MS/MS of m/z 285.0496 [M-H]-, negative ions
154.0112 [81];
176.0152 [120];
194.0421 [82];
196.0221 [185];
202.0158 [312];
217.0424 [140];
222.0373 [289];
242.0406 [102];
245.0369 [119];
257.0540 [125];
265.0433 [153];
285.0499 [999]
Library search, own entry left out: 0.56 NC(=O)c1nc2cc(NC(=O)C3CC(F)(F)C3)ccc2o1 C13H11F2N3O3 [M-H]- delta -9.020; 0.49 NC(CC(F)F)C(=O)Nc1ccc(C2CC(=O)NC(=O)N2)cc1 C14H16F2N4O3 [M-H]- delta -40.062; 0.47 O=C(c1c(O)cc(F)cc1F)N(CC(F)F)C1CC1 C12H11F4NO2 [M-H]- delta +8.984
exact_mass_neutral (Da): 286.0565
Which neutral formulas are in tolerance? C12H9F3N2O3 (+1.2 ppm), C15H11FN2OS (-2.6 ppm), C9H11ClN6O3 (-4.3 ppm), C11H14ClF3O3 (-5.2 ppm); 46 CHNOPSFCl formulas within 10 ppm
Which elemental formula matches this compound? C12H9F3N2O3
Assigned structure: O=C(Cc1ccon1)Nc1ccc(O)c(C(F)(F)F)c1
Which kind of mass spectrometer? Bruker timsTOF Pro 2
Which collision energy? stepped 20/40/60 eV
Collision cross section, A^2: 157.0
